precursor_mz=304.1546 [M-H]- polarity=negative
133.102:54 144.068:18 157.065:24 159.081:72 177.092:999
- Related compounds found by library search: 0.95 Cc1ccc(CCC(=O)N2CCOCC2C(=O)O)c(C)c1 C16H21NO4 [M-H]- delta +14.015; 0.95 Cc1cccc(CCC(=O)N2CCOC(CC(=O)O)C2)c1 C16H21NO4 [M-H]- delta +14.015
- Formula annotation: C17H23NO4
- Neutral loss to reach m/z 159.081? C6H11NO3
- SMILES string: C1C(CC(=O)O)OCCN1C(=O)CC(C)c1ccccc1C
- Annotated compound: 2-{4-[3-(2-methylphenyl)butanoyl]morpholin-2-yl}acetic acid
- Instrument: Bruker timsTOF Pro 2
- CE: 40 eV
- CCS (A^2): 184.7
